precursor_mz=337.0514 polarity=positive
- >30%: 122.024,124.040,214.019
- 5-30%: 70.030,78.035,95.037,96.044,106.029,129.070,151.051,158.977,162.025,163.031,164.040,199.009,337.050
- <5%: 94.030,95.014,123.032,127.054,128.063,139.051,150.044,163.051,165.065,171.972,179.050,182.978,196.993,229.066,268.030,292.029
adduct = [M+H]+
neutral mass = 336.0432
formula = C16H14Cl2N2O2
fragments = 214.019 C10H10Cl2N+; 124.040 C6H6NO2+; 122.024 C6H4NO2+
rdbe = 10
smiles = O=C(c1ccc(O)nc1)N1CCCC1c1ccc(Cl)c(Cl)c1
instrument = Bruker timsTOF Pro 2
collision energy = 40 eV
ccs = 174.9
